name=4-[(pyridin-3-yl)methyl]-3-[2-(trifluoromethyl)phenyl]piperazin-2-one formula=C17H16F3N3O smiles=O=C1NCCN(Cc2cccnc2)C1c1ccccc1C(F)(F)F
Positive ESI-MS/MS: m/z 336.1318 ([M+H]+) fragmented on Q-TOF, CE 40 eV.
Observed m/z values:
mz,intensity,formula
67.0545,21,
92.0498,390,C6H6N+
93.0574,157,C6H7N+
94.0654,999,C6H8N+
121.0760,22,C7H9N2+
185.0709,27,C11H9N2O+
204.0693,74,C11H9FN2O+
229.0953,39,C11H12F3N2+
CCS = 170.0
